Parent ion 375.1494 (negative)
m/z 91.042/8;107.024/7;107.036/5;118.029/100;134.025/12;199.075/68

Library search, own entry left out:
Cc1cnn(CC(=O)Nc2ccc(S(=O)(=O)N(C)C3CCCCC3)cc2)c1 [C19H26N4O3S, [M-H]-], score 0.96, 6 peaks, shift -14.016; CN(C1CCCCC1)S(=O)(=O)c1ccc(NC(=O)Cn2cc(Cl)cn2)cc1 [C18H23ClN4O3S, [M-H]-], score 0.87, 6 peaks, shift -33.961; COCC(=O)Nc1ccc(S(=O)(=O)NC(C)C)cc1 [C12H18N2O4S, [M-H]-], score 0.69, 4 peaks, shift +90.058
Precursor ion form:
[M-H]-
Which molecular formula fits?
C18H24N4O3S
Give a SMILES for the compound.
CN(C1CCCCC1)S(=O)(=O)c1ccc(NC(=O)Cn2cccn2)cc1
Instrument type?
Bruker timsTOF Pro 2
Collision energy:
60 eV
Collision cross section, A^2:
207.6
